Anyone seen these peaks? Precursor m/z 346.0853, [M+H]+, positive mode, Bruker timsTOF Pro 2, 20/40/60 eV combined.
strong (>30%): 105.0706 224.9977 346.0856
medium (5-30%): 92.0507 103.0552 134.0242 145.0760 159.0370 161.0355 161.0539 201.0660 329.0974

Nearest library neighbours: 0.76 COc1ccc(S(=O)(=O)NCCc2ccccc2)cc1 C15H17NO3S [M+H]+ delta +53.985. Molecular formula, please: C16H15N3O4S. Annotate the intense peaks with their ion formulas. 224.9977 C8H5N2O4S+; 161.0355 C8H5N2O2+; 105.0706 C8H9+; 103.0552 C8H7+. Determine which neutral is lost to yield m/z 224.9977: C8H11N. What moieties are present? sulfonamide; benzene ring; pyrimidine. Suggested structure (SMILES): Cc1cccc(CNS(=O)(=O)c2ccc3[nH]c(=O)[nH]c(=O)c3c2)c1.
